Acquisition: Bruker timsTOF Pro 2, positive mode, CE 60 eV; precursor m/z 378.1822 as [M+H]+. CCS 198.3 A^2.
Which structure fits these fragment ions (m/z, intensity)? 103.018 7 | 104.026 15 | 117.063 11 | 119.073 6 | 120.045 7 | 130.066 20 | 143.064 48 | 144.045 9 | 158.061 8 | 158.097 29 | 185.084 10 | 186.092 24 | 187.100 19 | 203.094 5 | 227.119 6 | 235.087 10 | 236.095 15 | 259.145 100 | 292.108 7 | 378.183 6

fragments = 186.092 C12H12NO+, 158.097 C11H12N+, 130.066 C9H8N+
formula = C22H23N3O3
groups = amide, methoxy, benzene ring, piperidine, pyrimidine
smiles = COC1CCCN(C(=O)c2ccc(-n3c(C)nc4ccccc4c3=O)cc2)C1
name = 3-[4-(3-methoxypiperidine-1-carbonyl)phenyl]-2-methyl-3,4-dihydroquinazolin-4-one
